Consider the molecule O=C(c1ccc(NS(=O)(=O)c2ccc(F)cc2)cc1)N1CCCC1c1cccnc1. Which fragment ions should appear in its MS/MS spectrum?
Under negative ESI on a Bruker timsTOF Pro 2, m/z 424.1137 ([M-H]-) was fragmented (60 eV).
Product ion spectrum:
MZ 92.051; I 4; ion C6H6N-
MZ 135.057; I 4; ion C7H7N2O-
MZ 147.094; I 3
MZ 158.992; I 13; ion C6H4FO2S-
MZ 184.057; I 5
MZ 185.065; I 13
MZ 186.072; I 5
MZ 249.027; I 100
MZ 266.131; I 23
MZ 275.030; I 4
MZ 305.041; I 7
MZ 424.114; I 5; ion C22H19FN3O3S-
Collision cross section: 204.6
